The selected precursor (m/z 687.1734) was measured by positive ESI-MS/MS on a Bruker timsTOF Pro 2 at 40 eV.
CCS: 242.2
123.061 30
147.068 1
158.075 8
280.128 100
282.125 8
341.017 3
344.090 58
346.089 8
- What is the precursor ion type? [2M+H]+
- Suggest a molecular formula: C14H18FN3O2S2
- Note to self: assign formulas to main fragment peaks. 158.075 C6H12N3S+
- Rings/DBs: 7
- Compound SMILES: Cc1ccc(CS(=O)(=O)Nc2nnc(C(C)(C)C)s2)cc1F
